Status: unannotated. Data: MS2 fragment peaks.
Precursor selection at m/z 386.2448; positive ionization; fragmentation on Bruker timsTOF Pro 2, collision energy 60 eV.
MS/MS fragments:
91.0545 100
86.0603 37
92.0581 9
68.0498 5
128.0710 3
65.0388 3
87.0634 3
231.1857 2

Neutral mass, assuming [M+H]+: 386.2448 - 1.0073 = 385.2375 Da.
Mass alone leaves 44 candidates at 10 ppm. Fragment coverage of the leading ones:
C19H32FN3O4 -0.4 ppm, 98%
C15H31N9OS +0.8 ppm, 98%
C22H31N3O3 +2.5 ppm, 98%
Result: C22H31N3O3 (+2.5 ppm, RDBE 9). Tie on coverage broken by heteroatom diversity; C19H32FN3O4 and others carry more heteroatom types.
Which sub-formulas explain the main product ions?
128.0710 C6H10NO2+, loss of C16H22N2O
91.0545 C7H7+, loss of C15H25N3O3; benzyl/tropylium
86.0603 C4H8NO+, loss of C18H24N2O2
68.0498 C4H6N+, loss of C18H26N2O3
65.0388 C5H5+, loss of C17H27N3O3
We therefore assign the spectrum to N1(C(=O)C2CC(O)CN2C(C)=O)CCC2(CCN(Cc3ccccc3)CC2)C1, a compound of formula C22H31N3O3.
Note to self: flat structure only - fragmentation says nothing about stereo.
